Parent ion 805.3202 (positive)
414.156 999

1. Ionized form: [2M+Na]+
2. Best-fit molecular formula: C21H21N5O3
3. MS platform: Bruker timsTOF Pro 2
4. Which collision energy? 20 eV
5. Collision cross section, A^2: 272.7
